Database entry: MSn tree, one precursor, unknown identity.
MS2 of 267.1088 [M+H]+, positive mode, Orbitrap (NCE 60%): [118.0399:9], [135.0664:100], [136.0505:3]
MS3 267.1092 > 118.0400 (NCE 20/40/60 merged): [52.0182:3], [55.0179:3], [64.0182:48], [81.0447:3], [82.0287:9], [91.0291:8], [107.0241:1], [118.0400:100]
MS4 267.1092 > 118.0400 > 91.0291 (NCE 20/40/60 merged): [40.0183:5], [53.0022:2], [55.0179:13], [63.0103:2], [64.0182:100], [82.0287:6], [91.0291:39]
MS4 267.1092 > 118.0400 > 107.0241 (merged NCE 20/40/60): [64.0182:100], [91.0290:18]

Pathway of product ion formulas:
C11H15N4O4+ -(C5H11NO4)-> C6H4N3+ -(CHN)-> C5H3N2+
1. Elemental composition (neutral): C11H14N4O4
2. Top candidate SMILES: Nc1ncnc2c1ccn2C1OC(CO)C(O)C1O
3. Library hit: tubercidin
